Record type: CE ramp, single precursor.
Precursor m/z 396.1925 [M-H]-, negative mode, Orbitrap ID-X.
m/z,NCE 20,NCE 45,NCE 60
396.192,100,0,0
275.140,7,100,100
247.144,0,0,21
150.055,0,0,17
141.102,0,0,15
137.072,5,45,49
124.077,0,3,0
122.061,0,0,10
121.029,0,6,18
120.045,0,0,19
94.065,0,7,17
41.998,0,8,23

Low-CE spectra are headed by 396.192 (C22H26N3O4-); high-CE spectra are headed by 275.140 (C15H19N2O3-).
- Annotated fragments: 275.140 C15H19N2O3-; 247.144 C14H19N2O2-; 150.055 C8H8NO2-; 141.102 C7H13N2O-; 137.072 C7H9N2O-; 121.029 C7H5O2-; 120.045 C7H6NO-; 94.065 C6H8N-
- What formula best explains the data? C22H27N3O4
- Enter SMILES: [nH]1c(C)cc(C)c1C(=O)N1CCC(CC(=O)NCc2ccc3c(c2)OCO3)CC1
- Known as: N-[(2H-1,3-BENZODIOXOL-5-YL)METHYL]-2-[1-(3,5-DIMETHYL-1H-PYRROLE-2-CARBONYL)PIPERIDIN-4-YL]ACETAMIDE
